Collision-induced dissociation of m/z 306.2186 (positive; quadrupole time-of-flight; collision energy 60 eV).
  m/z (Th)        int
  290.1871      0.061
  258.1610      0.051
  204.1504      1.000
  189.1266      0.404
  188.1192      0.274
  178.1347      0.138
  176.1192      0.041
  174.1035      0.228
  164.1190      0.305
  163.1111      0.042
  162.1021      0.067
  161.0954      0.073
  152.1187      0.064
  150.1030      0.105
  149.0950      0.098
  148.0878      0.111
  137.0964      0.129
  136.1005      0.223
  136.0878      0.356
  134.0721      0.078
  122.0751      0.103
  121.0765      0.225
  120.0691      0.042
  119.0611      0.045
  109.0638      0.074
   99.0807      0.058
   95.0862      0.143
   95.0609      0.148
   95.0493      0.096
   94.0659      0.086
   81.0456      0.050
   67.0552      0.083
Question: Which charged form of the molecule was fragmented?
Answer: [M+H]+
Question: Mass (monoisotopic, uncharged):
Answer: 305.2103
Question: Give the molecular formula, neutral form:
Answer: C17H27N3O2
Question: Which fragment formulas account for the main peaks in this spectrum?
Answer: 204.1504 C12H18N3+; 164.1190 C9H14N3+; 136.0878 C7H10N3+
Question: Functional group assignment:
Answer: ester; methoxy; pyrrolidine; pyrimidine
Question: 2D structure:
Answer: COC(=O)C1CCN(c2ccnc(C(C)(C)C)n2)C1C(C)C
